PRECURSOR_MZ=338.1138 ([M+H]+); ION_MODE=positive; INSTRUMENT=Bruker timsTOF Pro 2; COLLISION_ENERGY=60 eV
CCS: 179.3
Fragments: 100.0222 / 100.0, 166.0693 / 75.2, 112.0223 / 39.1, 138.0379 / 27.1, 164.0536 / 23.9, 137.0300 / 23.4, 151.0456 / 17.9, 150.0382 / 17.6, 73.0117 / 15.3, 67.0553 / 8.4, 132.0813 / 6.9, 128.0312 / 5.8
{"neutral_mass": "337.1060", "precursor_ion": "C16H18F2N3OS+", "fragments": "151.0456 C8H9NS+; 128.0312 C6H4F2N+; 67.0553 C5H7+", "formula": "C16H17F2N3OS", "rdbe": "9", "groups": "amide, pyridine, thiazole", "smiles": "Cc1csc(C2(NC(=O)c3ccc(C(F)F)nc3)CCCC2)n1", "name": "6-(difluoromethyl)-N-[1-(4-methyl-1,3-thiazol-2-yl)cyclopentyl]pyridine-3-carboxamide"}
